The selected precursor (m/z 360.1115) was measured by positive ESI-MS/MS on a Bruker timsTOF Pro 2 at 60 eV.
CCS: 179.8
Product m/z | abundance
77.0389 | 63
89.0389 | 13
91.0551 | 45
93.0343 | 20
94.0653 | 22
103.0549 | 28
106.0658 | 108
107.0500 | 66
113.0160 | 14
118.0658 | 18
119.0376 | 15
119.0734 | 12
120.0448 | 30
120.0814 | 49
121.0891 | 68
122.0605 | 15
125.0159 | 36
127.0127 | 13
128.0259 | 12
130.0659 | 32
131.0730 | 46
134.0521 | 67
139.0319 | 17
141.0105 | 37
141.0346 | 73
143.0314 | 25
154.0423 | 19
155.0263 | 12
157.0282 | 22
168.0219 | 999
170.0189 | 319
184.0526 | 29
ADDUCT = [M+H]+
FRAGMENTS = 168.0219 C8H7ClNO+, 121.0891 C8H11N+, 106.0658 C7H8N+
FORMULA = C18H18ClN3O3
RDBE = 11
SMILES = COc1cc(Cl)c(C)cc1NCc1nc(-c2ccccc2OC)no1
NAME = 4-chloro-2-methoxy-N-{[3-(2-methoxyphenyl)-1,2,4-oxadiazol-5-yl]methyl}-5-methylaniline
